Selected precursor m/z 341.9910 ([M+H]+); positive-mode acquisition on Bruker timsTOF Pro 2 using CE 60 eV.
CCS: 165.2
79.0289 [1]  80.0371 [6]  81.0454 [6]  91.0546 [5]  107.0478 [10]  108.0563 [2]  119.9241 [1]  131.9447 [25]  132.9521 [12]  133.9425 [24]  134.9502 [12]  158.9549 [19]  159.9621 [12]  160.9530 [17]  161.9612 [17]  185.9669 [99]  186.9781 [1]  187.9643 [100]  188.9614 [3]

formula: C12H12BrN3O2S
smiles: N1(S(=O)(=O)c2cccc(C)c2)CCn2ncc(Br)c21
